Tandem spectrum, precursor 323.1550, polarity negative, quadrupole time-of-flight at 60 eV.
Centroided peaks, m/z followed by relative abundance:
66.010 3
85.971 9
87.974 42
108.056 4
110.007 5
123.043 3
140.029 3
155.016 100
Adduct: [M-H]-
Formula: C15H24N4O2S
Smiles: CC1CCCC(NC(=O)C[S+]([O-])c2n[nH]c(C3CC3)n2)C1C
